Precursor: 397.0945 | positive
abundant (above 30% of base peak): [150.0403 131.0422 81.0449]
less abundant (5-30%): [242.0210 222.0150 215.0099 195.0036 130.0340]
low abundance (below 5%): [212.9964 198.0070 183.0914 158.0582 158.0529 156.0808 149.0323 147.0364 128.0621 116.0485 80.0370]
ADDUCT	[M+H]+
CANDIDATE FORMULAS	C17H15F3N4O2S (+1.1 ppm), C11H17F5N4O4S (-4.7 ppm), C24H13FN2O3 (-9.6 ppm); 209 CHNOPSFCl formulas within 10 ppm
FORMULA	C17H15F3N4O2S
GROUPS	nitrile, sulfonamide, benzene ring, pyrazole, trifluoromethyl
NAME	4-(1-{[1-methyl-3-(trifluoromethyl)-1H-pyrazol-5-yl]sulfonyl}-1,2,3,6-tetrahydropyridin-4-yl)benzonitrile
SMILES	n1c(C(F)(F)F)cc(S(=O)(=O)N2CC=C(c3ccc(C#N)cc3)CC2)n1C
INSTRUMENT	Bruker timsTOF Pro 2
COLLISION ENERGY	60 eV
CCS	194.8
